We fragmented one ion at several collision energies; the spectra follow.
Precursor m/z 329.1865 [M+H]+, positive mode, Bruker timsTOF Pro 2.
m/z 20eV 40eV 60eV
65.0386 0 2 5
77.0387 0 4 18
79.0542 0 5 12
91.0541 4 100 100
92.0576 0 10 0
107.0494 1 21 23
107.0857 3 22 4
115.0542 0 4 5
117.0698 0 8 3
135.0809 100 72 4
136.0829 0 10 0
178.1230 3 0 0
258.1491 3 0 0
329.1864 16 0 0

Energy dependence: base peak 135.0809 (C9H11O+) at low CE -> 91.0541 (C7H7+) at high CE.
Q: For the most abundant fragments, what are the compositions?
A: 135.0809 C9H11O+; 107.0857 C8H11+; 107.0494 C7H7O+; 91.0541 C7H7+; 79.0542 C6H7+; 77.0387 C6H5+
Q: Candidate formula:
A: C19H24N2O3
Q: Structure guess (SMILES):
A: CCOc1ccccc1CN(C)CC(=O)Nc1ccc(OC)cc1
